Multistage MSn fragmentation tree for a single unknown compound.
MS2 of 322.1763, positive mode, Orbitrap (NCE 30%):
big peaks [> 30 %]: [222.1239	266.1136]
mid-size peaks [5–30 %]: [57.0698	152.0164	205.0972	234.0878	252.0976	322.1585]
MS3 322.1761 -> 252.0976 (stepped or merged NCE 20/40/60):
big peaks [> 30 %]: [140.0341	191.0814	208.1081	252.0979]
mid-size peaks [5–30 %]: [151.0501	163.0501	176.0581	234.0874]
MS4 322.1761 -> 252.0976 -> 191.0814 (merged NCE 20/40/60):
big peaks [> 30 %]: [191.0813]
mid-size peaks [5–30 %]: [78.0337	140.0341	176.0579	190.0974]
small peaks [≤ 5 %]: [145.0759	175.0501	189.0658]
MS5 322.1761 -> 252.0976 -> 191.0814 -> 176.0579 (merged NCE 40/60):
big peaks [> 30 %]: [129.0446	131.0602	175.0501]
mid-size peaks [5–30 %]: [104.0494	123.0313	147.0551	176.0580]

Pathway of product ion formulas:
C16H24N3O4+ -(C5H10)-> C11H14N3O4+ -(CH3NO2)-> C10H11N2O2+ -(CH3)-> C9H8N2O2+
ADDUCT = [M+H]+
FORMULA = C16H23N3O4
SMILES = O(C(=O)NC1CCN(c2ccc(C(=O)OC)cn2)C1)C(C)(C)C
